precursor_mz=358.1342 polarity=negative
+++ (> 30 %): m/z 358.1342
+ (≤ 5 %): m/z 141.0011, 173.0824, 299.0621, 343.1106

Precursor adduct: [M-H]-. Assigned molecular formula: C17H21N5O2S. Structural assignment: Cc1cc2c(NC(C)c3cccc(S(=O)(=O)N(C)C)c3)nccn2n1. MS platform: Orbitrap ID-X. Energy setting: NCE 20%.
